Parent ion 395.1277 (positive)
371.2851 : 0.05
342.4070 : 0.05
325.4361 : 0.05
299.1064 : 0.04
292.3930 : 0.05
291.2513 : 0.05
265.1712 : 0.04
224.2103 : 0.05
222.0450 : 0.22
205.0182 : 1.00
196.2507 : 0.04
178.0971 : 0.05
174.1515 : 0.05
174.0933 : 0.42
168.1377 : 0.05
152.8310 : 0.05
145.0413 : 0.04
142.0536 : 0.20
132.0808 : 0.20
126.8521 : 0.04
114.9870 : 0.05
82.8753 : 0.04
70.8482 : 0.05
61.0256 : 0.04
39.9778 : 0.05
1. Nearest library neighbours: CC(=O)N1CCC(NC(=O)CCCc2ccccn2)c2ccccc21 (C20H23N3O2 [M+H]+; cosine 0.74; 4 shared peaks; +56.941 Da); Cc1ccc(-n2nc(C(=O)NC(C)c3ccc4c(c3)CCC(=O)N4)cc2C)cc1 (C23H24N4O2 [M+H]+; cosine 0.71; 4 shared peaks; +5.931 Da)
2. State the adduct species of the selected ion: [M+H]+
3. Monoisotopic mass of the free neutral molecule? 394.1197
4. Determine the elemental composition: C21H19ClN4O2
5. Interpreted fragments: 222.0450 C10H9ClN3O+; 205.0182 C10H6ClN2O+; 174.0933 C11H12NO+; 132.0808 C9H10N+
6. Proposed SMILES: CC(NC(=O)c1ccn(-c2cccc(Cl)c2)n1)c1ccc2c(c1)CCC(=O)N2
7. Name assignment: 1-(3-chlorophenyl)-N-[1-(2-oxo-1,2,3,4-tetrahydroquinolin-6-yl)ethyl]-1H-pyrazole-3-carboxamide
8. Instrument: Bruker timsTOF Pro 2
9. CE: stepped 20/40/60 eV
10. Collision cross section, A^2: 274.0
